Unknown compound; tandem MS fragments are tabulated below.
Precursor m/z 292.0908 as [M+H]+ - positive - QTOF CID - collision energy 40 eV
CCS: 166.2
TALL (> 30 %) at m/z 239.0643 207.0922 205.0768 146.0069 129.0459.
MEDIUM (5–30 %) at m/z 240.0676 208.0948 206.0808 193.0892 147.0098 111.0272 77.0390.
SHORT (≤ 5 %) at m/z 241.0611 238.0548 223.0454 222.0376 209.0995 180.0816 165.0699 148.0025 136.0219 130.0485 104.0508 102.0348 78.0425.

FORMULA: C17H13N3S
NAME: 3-[(4-phenylphthalazin-1-yl)sulfanyl]propanenitrile
SMILES: N#CCCSc1nnc(-c2ccccc2)c2ccccc12
